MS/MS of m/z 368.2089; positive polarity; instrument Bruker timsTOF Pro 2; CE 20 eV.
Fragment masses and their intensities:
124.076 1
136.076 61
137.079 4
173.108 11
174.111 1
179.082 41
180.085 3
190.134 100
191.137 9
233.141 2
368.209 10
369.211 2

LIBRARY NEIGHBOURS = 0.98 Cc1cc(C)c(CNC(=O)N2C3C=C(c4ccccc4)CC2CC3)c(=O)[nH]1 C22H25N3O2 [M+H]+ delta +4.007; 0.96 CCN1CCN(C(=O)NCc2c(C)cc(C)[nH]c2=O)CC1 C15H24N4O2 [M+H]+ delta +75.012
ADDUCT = [M+H]+
NEUTRAL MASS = 367.2008
FORMULA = C20H25N5O2
FRAGMENTS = 190.134 C11H16N3+, 179.082 C9H11N2O2+, 173.108 C11H13N2+, 136.076 C8H10NO+
SMILES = Cc1cc(C)c(CNC(=O)N2C3C=C(c4ccnn4C)CC2CC3)c(=O)[nH]1
